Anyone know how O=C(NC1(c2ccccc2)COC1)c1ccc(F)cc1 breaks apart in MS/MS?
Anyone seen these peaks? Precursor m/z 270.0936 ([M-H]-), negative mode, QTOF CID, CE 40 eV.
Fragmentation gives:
> 30 %: 95.0287 [C6H4F-] 109.0443 137.0408 240.0855. 5–30 %: 162.0378 [C9H5FNO-].
CCS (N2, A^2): 173.3
